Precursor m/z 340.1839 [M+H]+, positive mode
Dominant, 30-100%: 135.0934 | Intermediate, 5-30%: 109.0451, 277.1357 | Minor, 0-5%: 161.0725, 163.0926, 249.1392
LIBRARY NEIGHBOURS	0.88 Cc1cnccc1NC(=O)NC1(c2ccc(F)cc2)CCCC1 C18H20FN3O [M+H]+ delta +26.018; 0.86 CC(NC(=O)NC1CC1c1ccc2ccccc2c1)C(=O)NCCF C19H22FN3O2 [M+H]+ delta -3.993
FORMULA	C17H23F2N3O2
FRAGMENTS	277.1357 C15H18FN2O2+, 135.0934 C5H12FN2O+, 109.0451 C7H6F+
SMILES	CC(NC(=O)NCC1(c2ccc(F)cc2)CCC1)C(=O)NCCF
INSTRUMENT	Bruker timsTOF Pro 2
COLLISION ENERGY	stepped 20/40/60 eV
CCS	173.2
